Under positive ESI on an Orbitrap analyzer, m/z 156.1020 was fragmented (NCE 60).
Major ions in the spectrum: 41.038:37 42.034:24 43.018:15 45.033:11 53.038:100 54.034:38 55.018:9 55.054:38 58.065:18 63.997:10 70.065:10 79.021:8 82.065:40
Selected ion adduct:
[M+H]+
Give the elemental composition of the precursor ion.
C8H14NO2+
Propose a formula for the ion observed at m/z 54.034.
C3H4N+
Neutral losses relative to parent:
C3H6O2 (C3H6O2 (methyl acetate or propionic acid)) to 82.065
Candidate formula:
C8H13NO2
What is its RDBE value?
3
Annotation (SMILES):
O=C(O)C1(NC2CC2)CCC1
